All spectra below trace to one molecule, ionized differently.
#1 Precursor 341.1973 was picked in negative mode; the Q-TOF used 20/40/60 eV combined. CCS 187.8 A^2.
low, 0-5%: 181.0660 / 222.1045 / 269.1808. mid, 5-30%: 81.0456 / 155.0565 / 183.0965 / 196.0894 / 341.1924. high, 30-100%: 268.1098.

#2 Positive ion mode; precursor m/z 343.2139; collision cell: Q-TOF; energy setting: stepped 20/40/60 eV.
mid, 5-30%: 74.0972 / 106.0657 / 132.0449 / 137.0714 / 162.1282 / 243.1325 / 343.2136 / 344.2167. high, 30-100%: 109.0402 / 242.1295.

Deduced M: 342.2046 from 341.1973 as [M-H]-, 342.2066 from 343.2139 as [M+H]+.
- Provide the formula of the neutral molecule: C19H26N4O2
- Main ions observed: from the [M-H]- precursor, 268.1098 C15H14N3O2-; 222.1045 C14H12N3-; 81.0456 C4H5N2-
- Deduced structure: CCN(CC)C(=O)C(NC(=O)c1cc(C)nn1CC)c1ccccc1
- Name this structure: N,N-diethyl-2-[(1-ethyl-3-methyl-1H-pyrazol-5-yl)formamido]-2-phenylacetamide
